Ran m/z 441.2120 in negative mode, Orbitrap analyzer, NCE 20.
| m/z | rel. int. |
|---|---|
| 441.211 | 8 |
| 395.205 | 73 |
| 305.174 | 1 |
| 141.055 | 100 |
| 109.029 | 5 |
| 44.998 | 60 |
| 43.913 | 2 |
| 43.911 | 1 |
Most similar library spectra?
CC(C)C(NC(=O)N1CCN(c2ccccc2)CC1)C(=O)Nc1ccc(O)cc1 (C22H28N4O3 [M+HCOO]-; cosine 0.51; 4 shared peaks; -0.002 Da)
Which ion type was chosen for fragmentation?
[M+HCOO]-
Molecule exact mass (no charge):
396.2148
Which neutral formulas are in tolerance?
C18H24N10O (+0.9 ppm), C22H33FO3S (+0.9 ppm), C21H32O7 (-2.5 ppm), C19H31F3O5 (+3.6 ppm); 34 CHNOPSFCl formulas within 5 ppm
Neutral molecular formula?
C21H32O7
Give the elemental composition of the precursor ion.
C22H33O9-
Compound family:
Carbohydrates and carbohydrate conjugates
Annotated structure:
COC1OC(O)C2(CCC3(O2)C(C)CC2OC(=O)C4(C)CCCC3(C)C24)C1O
